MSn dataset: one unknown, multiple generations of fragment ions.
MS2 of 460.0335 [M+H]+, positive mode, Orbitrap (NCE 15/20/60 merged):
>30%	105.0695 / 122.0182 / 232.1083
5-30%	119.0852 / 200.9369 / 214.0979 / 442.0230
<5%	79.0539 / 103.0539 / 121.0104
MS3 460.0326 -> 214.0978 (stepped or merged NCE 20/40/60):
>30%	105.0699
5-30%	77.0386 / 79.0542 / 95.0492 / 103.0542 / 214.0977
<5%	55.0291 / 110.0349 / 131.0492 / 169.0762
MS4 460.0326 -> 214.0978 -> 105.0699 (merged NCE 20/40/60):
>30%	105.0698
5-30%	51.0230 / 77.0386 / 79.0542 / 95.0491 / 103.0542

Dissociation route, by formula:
C20H19BrN3O3S+ -(C8H7BrO2S)-> C12H12N3O+ -(C4H3N3O)-> C8H9+
Composition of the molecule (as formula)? C20H18BrN3O3S. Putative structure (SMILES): OC(=O)c1nn(CCc2ccccc2)cc1NC(=O)CSc1ccc(Br)cc1.
